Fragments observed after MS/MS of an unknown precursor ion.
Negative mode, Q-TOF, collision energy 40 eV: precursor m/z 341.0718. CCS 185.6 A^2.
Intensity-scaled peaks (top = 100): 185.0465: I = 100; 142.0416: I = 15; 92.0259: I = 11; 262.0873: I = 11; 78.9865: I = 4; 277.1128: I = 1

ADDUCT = [M-H]-
FORMULA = C16H14N4O3S
SMILES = O=S(C)(=O)c1cccc(C(=O)Nc2cccc(-c3nnc[nH]3)c2)c1
